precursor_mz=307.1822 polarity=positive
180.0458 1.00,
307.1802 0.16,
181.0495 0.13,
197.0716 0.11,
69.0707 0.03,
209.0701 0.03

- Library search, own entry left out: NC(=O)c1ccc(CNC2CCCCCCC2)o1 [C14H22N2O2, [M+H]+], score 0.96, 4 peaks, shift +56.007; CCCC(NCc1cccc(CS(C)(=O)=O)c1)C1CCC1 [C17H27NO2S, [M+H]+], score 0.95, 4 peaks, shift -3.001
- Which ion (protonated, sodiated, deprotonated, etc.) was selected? [M+H-H2O]+
- State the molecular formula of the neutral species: C17H25FN2O3
- Parent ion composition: C17H24FN2O2+
- Compound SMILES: Fc1ccc(NC(C)=O)cc1C(=O)NCC(C)(O)CCC(C)C
- MS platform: Bruker timsTOF Pro 2
- CE: 20 eV
- Collision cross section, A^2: 184.3
